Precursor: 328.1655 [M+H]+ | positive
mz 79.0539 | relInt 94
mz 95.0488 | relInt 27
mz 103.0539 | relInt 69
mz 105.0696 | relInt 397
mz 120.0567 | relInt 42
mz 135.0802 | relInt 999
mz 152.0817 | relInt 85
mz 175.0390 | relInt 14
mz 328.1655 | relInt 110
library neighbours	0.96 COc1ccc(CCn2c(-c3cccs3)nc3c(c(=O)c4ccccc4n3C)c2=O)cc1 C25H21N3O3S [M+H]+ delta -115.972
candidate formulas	C18H21N3O3 (-0.2 ppm), C10H23ClFN7O2 (-1.1 ppm), C11H21N9OS (-2.3 ppm), C12H27Cl2N5O (-3.2 ppm); 17 CHNOPSFCl formulas within 5 ppm
formula	C18H21N3O3
fragments	135.0802 C9H11O+, 105.0696 C8H9+, 79.0539 C6H7+
rdbe	10
smiles	CCCc1nc(-c2noc(CC(C)c3ccccc3OC)n2)co1
instrument	Orbitrap ID-X
collision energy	stepped or merged NCE 20/30/60
